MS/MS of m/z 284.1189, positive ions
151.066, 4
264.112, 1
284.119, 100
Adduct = [M+H]+
Formula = C16H14FN3O
Precursor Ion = C16H15FN3O+
Class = Benzodiazines
Smiles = Cc1ccccc1-n1c(CF)nc2ccc(N)cc2c1=O
Name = afloqualone
Instrument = Orbitrap ID-X
Collision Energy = NCE 20%
